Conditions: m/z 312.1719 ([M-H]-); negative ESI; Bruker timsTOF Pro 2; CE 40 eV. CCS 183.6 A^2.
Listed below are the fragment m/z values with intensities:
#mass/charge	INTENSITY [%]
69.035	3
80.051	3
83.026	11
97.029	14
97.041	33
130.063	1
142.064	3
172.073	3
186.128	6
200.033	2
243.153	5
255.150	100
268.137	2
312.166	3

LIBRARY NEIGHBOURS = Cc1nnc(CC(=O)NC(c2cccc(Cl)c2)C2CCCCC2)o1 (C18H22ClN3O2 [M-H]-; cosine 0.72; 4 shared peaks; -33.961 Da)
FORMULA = C18H23N3O2
FRAGMENTS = 186.128 C13H16N-; 97.041 C4H5N2O-; 83.026 C3H3N2O-
SMILES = c1ccc2c(c1)C(NC(=O)Cc1nnc(C)o1)CC(C)(C)CC2
